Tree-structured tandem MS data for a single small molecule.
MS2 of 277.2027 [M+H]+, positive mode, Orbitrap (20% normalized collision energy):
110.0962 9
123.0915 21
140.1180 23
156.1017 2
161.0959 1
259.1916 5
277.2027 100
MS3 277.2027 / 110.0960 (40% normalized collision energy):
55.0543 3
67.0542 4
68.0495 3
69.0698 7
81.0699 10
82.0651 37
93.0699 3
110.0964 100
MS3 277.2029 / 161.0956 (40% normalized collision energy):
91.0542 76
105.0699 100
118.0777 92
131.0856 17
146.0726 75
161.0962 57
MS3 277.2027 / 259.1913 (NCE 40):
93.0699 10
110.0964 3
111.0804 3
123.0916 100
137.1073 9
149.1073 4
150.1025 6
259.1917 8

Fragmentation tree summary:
C15H25N4O+, minus C8H13N3O gives C7H12N+
C15H25N4O+, minus H2O gives C15H23N4+
1. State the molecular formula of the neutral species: C15H24N4O
2. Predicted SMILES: n1c(CCNC(=O)C23CCCC2NCC3)cc(C)n1C
